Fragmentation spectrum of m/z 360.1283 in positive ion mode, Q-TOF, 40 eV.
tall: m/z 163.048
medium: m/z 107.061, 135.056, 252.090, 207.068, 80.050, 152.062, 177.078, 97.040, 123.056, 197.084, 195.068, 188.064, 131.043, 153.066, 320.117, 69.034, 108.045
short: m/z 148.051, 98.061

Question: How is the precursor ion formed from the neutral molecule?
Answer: [M+H]+
Question: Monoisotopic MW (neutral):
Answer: 359.1205
Question: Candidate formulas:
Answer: C15H20F2N3O3P (0.0 ppm), C14H16F3N5O3 (+1.4 ppm), C11H20ClF6N3O (+3.1 ppm), C12H21F3N3O4P (-3.2 ppm), C13H26FNO5S2 (-7.3 ppm); 81 CHNOPSFCl formulas within 10 ppm
Question: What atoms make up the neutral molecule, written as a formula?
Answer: C14H16F3N5O3
Question: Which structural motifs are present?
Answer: amide; pyrazole; trifluoromethyl
Question: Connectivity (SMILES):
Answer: Cc1cn(CC(=O)NC2COCC2Oc2cn[nH]c2)nc1C(F)(F)F
Question: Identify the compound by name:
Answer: 2-[4-methyl-3-(trifluoromethyl)-1H-pyrazol-1-yl]-N-[(3S,4S)-4-(1H-pyrazol-4-yloxy)oxolan-3-yl]acetamide
